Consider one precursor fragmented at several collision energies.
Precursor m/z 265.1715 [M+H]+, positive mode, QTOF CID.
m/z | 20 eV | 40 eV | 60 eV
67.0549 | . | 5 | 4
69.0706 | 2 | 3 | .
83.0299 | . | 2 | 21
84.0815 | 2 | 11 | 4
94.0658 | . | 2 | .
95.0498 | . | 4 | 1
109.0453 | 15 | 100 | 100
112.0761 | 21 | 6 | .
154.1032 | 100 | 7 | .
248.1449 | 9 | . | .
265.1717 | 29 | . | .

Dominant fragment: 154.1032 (C9H13FN+) at low energy, 109.0453 (C7H6F+) at high energy.
formula	C15H21FN2O
smiles	CCN(Cc1cccc(F)c1)C(=O)C1CCCC1N
